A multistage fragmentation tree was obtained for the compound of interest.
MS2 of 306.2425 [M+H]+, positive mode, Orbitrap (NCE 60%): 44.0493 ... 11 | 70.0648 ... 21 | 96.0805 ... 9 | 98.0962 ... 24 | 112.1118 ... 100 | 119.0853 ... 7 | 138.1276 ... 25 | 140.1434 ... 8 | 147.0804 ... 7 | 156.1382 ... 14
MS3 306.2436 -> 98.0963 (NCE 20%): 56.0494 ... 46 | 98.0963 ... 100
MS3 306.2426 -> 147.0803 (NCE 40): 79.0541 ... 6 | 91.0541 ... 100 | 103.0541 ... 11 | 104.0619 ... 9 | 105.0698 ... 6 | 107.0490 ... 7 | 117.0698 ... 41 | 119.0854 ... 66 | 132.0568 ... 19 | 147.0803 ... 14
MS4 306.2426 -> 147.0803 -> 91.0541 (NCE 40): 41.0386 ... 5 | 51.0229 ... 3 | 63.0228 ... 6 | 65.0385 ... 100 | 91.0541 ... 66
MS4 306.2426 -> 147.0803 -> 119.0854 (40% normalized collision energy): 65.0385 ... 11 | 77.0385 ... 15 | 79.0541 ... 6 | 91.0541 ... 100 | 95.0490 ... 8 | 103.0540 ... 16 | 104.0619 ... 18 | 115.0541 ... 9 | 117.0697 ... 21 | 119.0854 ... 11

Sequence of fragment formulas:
C19H32NO2+ -(C13H20O2)-> C6H12N+
C19H32NO2+ -(C9H21NO)-> C10H11O+ -(C3H4O)-> C7H7+
C19H32NO2+ -(C9H21NO)-> C10H11O+ -(CO)-> C9H11+
Chemical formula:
C19H31NO2
Tentative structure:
Cc1ccc(C(C)C)c(OCC(O)CN2CCC(C)CC2)c1
